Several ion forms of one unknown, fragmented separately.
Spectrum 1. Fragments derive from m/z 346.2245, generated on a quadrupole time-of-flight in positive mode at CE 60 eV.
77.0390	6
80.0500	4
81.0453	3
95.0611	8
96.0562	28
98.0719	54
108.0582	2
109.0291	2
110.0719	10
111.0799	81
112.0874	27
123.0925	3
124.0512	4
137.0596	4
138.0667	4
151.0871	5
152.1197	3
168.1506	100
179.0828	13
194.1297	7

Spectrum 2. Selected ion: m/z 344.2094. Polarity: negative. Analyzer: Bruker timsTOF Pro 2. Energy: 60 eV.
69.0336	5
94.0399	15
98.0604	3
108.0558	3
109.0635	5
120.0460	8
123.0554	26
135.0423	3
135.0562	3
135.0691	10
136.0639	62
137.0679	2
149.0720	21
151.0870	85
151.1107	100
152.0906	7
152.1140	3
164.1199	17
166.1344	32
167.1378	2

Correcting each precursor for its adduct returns 345.2172 from 346.2245 as [M+H]+, 345.2167 from 344.2094 as [M-H]-.
Question: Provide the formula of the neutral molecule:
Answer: C18H27N5O2
Question: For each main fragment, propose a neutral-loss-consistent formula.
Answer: from the [M-H]- precursor, 166.1344 C9H16N3-; 164.1199 C9H14N3-; 151.0870 C8H11N2O-; 149.0720 C8H9N2O-; 123.0554 C6H7N2O-
Question: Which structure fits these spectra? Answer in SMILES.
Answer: c1(CC)c(CC)n[nH]c(=O)c1C(=O)Nc1cc(CC(C)(C)C)nn1C
